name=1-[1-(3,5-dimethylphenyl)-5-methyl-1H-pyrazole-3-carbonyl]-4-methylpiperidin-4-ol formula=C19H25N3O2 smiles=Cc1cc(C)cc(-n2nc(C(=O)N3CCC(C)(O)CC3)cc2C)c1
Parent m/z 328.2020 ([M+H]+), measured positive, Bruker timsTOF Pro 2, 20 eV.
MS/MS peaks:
strong (>30%): 213.1031 242.1298 310.1923 328.2024
medium (5-30%): 230.1299 231.1180
